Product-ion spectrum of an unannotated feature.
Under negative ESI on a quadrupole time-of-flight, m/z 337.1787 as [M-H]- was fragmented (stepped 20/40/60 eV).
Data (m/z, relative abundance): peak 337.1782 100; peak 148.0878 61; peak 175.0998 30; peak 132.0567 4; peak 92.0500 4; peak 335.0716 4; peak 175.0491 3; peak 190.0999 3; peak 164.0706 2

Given [M-H]-, one obtains M = 337.1787 + 1.0073 = 338.1860 Da.
Of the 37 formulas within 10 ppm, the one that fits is C18H22N6O (+1.4 ppm, RDBE 11).
Annotated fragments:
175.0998 C9H11N4-, loss of C9H10N2O
92.0500 C6H6N-, loss of C12H15N5O
Putative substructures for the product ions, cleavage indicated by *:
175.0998 *c1cc(C(C)(C)C)n2ncnc2n1
92.0500 *Cc1cccnc1
Pretty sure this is CC(Cc1cccnc1)NC(=O)c1cc(C(C)(C)C)n2ncnc2n1 - formula checks out as C18H22N6O.
